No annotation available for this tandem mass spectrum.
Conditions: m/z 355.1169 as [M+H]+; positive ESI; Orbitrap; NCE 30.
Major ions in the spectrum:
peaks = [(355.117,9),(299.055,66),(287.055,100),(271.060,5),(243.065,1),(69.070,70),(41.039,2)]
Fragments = 299.055 C16H11O6+; 287.055 C15H11O6+; 69.070 C5H9+
Diagnostic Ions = 69.070 = prenyl cation
Formula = C20H18O6
Rdbe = 12
Class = Isoflavonoids
Np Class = Shikimates and Phenylpropanoids / Isoflavonoids / Isoflavones
Groups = phenol, benzene ring, prenyl
Name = Glycyrrhisoflavone
Smiles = CC(C)=CCc1cc(-c2coc3cc(O)cc(O)c3c2=O)cc(O)c1O
